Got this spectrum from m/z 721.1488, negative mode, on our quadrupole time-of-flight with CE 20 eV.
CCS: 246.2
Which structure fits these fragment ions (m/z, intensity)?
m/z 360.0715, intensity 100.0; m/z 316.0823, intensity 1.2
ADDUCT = [2M-H]-
FORMULA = C18H16FNO4S
PRECURSOR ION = C36H31F2N2O8S2-
FRAGMENTS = 360.0715 C18H15FNO4S-
RDBE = 11
